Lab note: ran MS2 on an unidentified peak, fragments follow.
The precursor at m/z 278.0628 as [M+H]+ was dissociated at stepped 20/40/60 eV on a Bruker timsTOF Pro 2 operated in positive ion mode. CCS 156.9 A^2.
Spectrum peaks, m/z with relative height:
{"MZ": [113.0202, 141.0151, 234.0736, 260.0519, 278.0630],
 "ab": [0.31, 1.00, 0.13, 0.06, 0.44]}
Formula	C14H9F2NO3
Name	4-(2,6-difluorobenzamido)benzoic acid
Smiles	O=C(O)c1ccc(NC(=O)c2c(F)cccc2F)cc1
